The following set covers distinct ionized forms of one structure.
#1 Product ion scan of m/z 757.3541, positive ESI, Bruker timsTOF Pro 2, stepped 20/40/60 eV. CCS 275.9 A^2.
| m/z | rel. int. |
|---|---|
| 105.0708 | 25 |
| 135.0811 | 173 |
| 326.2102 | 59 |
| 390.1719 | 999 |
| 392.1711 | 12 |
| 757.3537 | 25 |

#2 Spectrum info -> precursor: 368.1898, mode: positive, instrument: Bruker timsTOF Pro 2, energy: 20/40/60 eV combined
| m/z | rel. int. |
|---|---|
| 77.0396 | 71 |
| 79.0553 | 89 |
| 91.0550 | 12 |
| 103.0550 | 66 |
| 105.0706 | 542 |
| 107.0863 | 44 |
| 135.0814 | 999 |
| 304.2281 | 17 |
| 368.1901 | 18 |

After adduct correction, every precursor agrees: 367.1824 from 757.3541 as [2M+Na]+; 367.1825 from 368.1898 as [M+H]+.
Formula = C19H29NO4S
Fragments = from the [2M+Na]+ precursor, 390.1719 C19H29NNaO4S+; 135.0811 C9H11O+
Smiles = COc1ccc(C)cc1CS(=O)(=O)CC(=O)N(C)C1CCCCC1C
